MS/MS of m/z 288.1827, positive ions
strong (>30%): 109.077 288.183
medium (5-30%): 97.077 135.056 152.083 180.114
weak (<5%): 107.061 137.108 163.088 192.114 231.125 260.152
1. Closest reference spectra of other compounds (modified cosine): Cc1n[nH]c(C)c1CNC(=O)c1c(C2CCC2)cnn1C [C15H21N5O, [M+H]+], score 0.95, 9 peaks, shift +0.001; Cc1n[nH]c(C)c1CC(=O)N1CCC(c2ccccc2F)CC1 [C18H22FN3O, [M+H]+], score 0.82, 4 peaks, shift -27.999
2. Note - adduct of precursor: [M+H]+
3. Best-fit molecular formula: C15H21N5O
4. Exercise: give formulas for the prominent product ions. 180.114 C9H14N3O+, 152.083 C7H10N3O+, 135.056 C7H7N2O+, 109.077 C6H9N2+, 97.077 C5H9N2+
5. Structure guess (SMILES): Cc1c(CNC(=O)c2c(C3CCC3)cnn2C)cnn1C
6. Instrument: Bruker timsTOF Pro 2
7. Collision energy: stepped 20/40/60 eV
8. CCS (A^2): 177.1
